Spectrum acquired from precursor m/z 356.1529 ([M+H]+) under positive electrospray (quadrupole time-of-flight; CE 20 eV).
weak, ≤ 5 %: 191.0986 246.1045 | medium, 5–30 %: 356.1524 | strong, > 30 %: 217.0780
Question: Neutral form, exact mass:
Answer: 355.1445
Question: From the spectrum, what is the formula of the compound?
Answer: C18H18FN5O2
Question: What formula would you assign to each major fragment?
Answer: 246.1045 C13H13FN3O+; 217.0780 C12H10FN2O+
Question: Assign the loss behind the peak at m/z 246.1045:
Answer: C5H6N2O
Question: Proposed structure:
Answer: Cc1nn(-c2ccc(F)cc2)c(C)c1C(=O)NCc1nc(C2CC2)no1
